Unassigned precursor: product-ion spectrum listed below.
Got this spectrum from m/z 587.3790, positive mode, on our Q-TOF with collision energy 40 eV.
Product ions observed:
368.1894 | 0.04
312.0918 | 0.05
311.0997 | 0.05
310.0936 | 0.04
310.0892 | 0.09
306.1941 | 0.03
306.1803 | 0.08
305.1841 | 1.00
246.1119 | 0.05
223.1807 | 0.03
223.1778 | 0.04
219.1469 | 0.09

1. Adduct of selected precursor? [2M+Na]+
2. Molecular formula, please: C15H26N2O3
3. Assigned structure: CC(CC(=O)O)N1CCN(C(=O)CCC2CCC2)CC1
